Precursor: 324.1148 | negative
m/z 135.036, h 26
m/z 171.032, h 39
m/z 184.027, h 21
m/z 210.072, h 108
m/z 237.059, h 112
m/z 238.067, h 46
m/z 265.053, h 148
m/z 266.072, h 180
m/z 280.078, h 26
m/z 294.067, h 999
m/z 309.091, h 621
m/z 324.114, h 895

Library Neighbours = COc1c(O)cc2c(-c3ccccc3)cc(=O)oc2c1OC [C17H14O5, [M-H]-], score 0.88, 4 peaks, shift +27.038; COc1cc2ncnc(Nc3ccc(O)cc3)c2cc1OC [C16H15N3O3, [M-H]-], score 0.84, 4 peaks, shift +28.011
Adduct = [M-H]-
Neutral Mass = 325.1227
Formula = C18H16FN3O2
Smiles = COc1cc2c(cc1OC)-c1[nH]nc(Nc3cccc(F)c3)c1C2
Instrument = Orbitrap ID-X
Collision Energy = NCE 20/30/60 merged
